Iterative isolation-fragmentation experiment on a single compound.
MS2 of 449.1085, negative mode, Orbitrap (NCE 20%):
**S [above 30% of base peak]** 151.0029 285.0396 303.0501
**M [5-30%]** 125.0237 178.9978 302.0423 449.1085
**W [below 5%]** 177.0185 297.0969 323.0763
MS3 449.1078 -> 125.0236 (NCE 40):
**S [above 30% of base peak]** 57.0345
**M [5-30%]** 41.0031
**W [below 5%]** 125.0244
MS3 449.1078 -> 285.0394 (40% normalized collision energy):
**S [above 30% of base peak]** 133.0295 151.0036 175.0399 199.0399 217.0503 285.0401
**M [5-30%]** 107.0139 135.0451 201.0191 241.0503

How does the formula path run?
C21H21O11- -(C15H16O8)-> C6H5O3-
C21H21O11- -(C6H12O5)-> C15H9O6-
Adduct: [M-H]-
Formula: C21H22O11
Np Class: Shikimates and Phenylpropanoids; Flavonoids
Smiles: CC1OC(OC2C(=O)c3c(O)cc(O)cc3OC2c2ccc(O)c(O)c2)C(O)C(O)C1O
